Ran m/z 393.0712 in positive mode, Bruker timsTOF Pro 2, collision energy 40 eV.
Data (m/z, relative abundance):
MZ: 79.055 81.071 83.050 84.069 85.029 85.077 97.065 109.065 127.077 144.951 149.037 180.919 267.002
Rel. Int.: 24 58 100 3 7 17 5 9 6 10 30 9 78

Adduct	[M+H]+
Neutral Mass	392.0631
Precursor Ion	C15H22ClN2O4S2+
Formula	C15H21ClN2O4S2
Rdbe	6
Smiles	O=C(CCC1CCOC1)N1CCN(S(=O)(=O)c2ccc(Cl)s2)CC1
